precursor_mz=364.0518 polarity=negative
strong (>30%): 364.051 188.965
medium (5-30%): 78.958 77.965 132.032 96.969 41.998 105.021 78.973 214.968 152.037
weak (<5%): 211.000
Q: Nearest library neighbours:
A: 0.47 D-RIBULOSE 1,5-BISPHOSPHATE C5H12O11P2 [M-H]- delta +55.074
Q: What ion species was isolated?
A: [M-H]-
Q: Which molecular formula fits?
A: C16H16ClN3O3S
Q: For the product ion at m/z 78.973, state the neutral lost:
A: C16H14ClN2O
Q: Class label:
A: Benzene and substituted derivatives / Benzenesulfonamides
Q: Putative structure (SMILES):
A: CC1Cc2ccccc2N1NC(=O)c1ccc(Cl)c(S(N)(=O)=O)c1
Q: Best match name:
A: Indapamide
Q: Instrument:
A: Orbitrap ID-X
Q: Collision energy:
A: merged NCE 20/45/60
